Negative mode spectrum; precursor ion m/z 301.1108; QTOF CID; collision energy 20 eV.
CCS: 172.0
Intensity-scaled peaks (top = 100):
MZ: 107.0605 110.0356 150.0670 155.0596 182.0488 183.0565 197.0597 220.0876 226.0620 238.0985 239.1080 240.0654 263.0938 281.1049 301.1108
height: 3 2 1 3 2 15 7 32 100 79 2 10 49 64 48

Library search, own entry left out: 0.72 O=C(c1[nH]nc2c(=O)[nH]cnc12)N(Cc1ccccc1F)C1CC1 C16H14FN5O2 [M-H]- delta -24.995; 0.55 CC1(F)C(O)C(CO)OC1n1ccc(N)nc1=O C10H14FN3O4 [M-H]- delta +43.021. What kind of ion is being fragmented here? [M-H]-. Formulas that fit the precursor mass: C15H15FN4O2 (+0.6 ppm), C14H22O5S (-2.4 ppm), C10H16ClFN8 (+3.4 ppm); 42 CHNOPSFCl formulas within 10 ppm. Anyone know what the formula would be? C15H15FN4O2. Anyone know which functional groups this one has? amide; benzene ring; pyrazole; aryl fluoride. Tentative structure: NC(=O)c1cc(C(=O)N(Cc2ccccc2F)C2CC2)n[nH]1.
